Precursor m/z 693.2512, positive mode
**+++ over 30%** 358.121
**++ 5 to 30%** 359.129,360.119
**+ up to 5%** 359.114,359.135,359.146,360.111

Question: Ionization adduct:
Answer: [2M+Na]+
Question: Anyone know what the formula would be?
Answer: C16H21N3O3S
Question: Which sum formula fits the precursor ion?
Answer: C32H42N6NaO6S2+
Question: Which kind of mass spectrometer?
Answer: Bruker timsTOF Pro 2
Question: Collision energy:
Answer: 40 eV
Question: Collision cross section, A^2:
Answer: 242.4
